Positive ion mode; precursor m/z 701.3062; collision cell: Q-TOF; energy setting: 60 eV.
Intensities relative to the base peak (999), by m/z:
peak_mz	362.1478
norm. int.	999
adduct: [2M+Na]+
neutral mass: 339.1583
formula: C19H21N3O3
fragments: 362.1478 C19H21N3NaO3+
